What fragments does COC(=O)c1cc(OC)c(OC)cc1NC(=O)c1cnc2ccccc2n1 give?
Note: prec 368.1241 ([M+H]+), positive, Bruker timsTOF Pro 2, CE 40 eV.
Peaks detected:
336.0984/100 129.0456/75 206.0457/42 264.0778/30 293.0800/24 292.0771/24 320.0678/21 321.0747/16 291.0647/5 247.0749/4 150.0555/3 102.0350/3
Collision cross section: 189.3
